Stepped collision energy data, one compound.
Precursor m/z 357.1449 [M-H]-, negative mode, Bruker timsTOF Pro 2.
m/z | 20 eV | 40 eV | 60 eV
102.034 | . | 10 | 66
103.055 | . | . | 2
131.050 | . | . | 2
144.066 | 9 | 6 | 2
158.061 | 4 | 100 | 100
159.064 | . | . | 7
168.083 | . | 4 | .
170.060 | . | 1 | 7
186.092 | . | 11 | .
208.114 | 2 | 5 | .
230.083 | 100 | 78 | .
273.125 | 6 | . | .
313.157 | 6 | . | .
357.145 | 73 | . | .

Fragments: 186.092 C12H12NO-; 158.061 C10H8NO-
Formula: C19H22N2O5
Smiles: Cc1nc(CCC(=O)N2CCOC(CC(=O)O)C2)oc1-c1ccccc1
Name: 2-{4-[3-(4-methyl-5-phenyl-1,3-oxazol-2-yl)propanoyl]morpholin-2-yl}acetic acid
